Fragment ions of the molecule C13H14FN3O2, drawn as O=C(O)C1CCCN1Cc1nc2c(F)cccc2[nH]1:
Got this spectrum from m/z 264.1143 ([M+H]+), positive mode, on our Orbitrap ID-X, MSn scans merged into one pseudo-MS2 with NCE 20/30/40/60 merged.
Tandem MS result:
strong (>30%): 70.0650 [C4H8N+] 128.0704 [C6H10NO2+] 100.0755 [C5H10NO+] 149.0509 [C8H6FN2+]
medium (5-30%): 264.1142 [C13H15FN3O2+] 218.1088 [C12H13FN3+] 116.0704 [C5H10NO2+] 55.0416 [C3H5N+] 83.0729 [C5H9N+] 82.0650 [C5H8N+]
weak (<5%): 122.0400 68.0494 [C4H6N+] 75.0228 137.0508 [C7H6FN2+] 54.0338 [C3H4N+] 42.0339 [C2H4N+] 218.0746 147.0553
